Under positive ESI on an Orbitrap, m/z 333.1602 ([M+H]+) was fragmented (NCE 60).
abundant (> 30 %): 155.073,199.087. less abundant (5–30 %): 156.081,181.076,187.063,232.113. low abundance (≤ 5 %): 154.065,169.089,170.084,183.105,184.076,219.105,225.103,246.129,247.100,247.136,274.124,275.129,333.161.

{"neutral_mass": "332.1525", "formula": "C21H20N2O2", "rdbe": "13", "smiles": "c1(C(C)NC(=O)c2ccc(-c3ccncc3)cc2)cccc(OC)c1", "name": "ROCK inhibitor-2"}
